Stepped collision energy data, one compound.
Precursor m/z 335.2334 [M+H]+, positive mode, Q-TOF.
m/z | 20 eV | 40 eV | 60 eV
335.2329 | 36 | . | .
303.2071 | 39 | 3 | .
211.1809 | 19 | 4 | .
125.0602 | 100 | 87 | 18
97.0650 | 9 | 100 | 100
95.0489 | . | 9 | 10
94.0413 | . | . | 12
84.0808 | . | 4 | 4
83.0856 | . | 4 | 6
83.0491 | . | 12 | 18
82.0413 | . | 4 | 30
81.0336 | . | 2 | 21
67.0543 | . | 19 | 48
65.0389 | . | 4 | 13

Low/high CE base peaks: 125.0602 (C7H9O2+) / 97.0650 (C6H9O+).
Formula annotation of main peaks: 303.2071 C18H27N2O2+; 211.1809 C12H23N2O+; 125.0602 C7H9O2+; 97.0650 C6H9O+; 95.0489 C6H7O+; 94.0413 C6H6O+; 83.0491 C5H7O+; 82.0413 C5H6O+. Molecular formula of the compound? C19H30N2O3. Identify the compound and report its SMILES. COCc1ccc(CN2CCC(NC(=O)C3CCCCC3)CC2)o1. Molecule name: N-(1-{[5-(methoxymethyl)furan-2-yl]methyl}piperidin-4-yl)cyclohexanecarboxamide.
